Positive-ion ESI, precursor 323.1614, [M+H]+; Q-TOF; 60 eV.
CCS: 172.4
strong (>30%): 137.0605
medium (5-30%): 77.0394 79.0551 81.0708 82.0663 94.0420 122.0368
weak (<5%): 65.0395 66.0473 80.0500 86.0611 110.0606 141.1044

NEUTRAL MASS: 322.1529
PRECURSOR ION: C16H23N2O5+
FRAGMENTS: 137.0605 C8H9O2+; 81.0708 C6H9+; 79.0551 C6H7+
FORMULA: C16H22N2O5
GROUPS: carboxylic acid, amide, piperidine, furan
SMILES: C(=O)(NC)C1CCC(C(=O)O)N(C(=O)c2cc(C)c(CC)o2)C1
